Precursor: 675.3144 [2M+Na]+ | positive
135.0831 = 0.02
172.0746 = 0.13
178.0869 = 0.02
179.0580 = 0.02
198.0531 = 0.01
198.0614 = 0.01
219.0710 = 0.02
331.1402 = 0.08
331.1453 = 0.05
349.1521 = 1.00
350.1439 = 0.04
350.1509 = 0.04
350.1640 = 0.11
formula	C19H22N2O3
groups	alcohol; methoxy; urea; benzene ring
smiles	COc1ccccc1CCNC(=O)NC1c2ccccc2CC1O
instrument	Bruker timsTOF Pro 2
collision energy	60 eV
ccs	254.7
